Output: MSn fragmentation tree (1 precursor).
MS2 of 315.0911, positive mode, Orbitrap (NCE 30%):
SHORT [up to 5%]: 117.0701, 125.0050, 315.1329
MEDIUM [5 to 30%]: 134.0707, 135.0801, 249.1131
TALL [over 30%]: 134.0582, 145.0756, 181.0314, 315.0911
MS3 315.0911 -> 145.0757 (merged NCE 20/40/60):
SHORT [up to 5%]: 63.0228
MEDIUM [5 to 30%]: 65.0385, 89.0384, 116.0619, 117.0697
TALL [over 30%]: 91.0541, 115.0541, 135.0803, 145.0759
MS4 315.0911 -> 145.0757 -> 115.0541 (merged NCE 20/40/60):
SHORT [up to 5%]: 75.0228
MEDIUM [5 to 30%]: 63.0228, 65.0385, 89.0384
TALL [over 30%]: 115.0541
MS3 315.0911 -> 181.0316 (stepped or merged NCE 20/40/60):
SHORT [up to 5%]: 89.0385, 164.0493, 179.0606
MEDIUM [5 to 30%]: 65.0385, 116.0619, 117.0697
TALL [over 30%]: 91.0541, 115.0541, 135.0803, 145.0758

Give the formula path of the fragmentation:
C15H15N4O2S+ -(C6H6N4)-> C9H9O2S+
{"adduct": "[M+H]+", "formula": "C15H14N4O2S", "smiles": "O=S(=O)(Nc1cccn2cnnc12)c1ccc2c(c1)CCC2", "name": "N-{[1,2,4]TRIAZOLO[4,3-A]PYRIDIN-8-YL}-2,3-DIHYDRO-1H-INDENE-5-SULFONAMIDE"}
